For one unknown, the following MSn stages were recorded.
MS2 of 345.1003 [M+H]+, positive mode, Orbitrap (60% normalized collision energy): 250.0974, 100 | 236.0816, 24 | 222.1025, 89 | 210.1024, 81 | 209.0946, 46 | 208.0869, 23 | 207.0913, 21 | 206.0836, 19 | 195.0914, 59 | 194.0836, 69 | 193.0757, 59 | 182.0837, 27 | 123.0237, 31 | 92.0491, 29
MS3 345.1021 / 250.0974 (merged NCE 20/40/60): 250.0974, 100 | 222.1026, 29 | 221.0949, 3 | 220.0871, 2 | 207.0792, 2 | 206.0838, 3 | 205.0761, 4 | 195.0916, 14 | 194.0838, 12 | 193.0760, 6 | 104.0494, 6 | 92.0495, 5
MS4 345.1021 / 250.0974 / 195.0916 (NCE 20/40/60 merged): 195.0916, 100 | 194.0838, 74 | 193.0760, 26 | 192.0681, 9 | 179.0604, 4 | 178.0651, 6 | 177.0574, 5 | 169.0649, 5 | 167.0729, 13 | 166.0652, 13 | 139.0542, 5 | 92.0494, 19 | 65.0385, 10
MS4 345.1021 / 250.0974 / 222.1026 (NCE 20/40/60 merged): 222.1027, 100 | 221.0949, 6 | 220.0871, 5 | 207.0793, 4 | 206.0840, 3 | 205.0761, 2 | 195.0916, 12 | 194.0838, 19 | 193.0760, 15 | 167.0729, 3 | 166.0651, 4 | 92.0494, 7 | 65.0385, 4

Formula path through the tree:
C16H17N4O3S+, minus CH5NO2S gives C15H12N3O+, minus C2HNO gives C13H11N2+
C16H17N4O3S+, minus CH5NO2S gives C15H12N3O+, minus CO gives C14H12N3+
FORMULA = C16H16N4O3S
SMILES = c1(-n2ncc3ccccc32)ccc(NC(=O)CS(=O)(=O)NC)cc1
